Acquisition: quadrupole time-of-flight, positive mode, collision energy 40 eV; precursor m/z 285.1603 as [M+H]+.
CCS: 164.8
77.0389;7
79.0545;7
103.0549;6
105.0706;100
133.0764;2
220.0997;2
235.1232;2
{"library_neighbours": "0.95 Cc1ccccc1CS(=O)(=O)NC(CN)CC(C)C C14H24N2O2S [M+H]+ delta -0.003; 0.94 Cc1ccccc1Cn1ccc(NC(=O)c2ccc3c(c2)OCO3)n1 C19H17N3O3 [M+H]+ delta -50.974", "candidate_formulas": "C12H23F3N2S (-1.3 ppm), C11H26Cl2N4 (-1.5 ppm), C17H20N2O2 (+1.9 ppm), C12H21ClN6 (+4.9 ppm); 23 CHNOPSFCl formulas within 10 ppm", "formula": "C17H20N2O2", "name": "2-methoxy-N-(2-{[(2-methylphenyl)methyl]amino}phenyl)acetamide", "smiles": "COCC(=O)Nc1ccccc1NCc1ccccc1C"}
